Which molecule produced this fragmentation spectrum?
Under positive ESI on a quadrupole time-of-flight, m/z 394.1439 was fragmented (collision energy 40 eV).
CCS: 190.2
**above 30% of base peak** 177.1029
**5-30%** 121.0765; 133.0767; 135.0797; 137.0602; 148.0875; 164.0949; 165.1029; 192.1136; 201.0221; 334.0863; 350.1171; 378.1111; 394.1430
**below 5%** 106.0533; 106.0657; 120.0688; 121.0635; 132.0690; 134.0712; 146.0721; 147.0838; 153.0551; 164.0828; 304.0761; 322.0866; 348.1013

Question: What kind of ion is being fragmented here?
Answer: [M+H]+
Question: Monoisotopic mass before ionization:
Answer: 393.1358
Question: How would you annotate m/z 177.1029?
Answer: C10H13N2O+
Question: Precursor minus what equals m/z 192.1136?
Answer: C8H10O4S
Question: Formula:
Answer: C18H23N3O5S
Question: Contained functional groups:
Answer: methoxy, aniline nitrogen, sulfonamide, benzene ring, pyridine, morpholine
Question: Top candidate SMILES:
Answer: COc1ccc(S(=O)(=O)NCc2ccc(N3CCOCC3)nc2)cc1OC
